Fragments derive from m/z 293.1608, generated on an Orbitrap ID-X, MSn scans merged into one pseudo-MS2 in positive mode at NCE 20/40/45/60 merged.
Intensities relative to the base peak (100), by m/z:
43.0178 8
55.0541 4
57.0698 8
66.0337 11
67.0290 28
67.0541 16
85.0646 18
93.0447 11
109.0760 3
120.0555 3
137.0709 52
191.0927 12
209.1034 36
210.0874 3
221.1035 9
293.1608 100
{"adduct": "[M+H]+", "formula": "C14H20N4O3", "smiles": "O=C(NCC1CCCO1)c1cc(N2CCOCC2)ncn1"}
